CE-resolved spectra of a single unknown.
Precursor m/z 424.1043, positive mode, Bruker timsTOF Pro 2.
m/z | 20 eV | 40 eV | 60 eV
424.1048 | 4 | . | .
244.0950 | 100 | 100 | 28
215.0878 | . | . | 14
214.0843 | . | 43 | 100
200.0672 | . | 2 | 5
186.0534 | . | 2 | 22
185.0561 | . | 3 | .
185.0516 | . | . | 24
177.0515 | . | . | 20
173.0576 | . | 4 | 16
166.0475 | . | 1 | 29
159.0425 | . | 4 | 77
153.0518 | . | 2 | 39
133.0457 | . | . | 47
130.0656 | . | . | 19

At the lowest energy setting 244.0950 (C12H13F3NO+) is the base peak; at the highest, 214.0843 (C11H11F3N+) is.
ADDUCT: [M+H]+
FRAGMENTS: 244.0950 C12H13F3NO+; 214.0843 C11H11F3N+; 186.0534 C9H7F3N+; 177.0515 C11H7F2+; 173.0576 C9H8F3+; 159.0425 C8H6F3+; 130.0656 C9H8N+
FORMULA: C20H17ClF3N3O2
SMILES: FC(F)(F)c1ccc(C2CN(Cc3nc(-c4cccc(Cl)c4)no3)CCO2)cc1
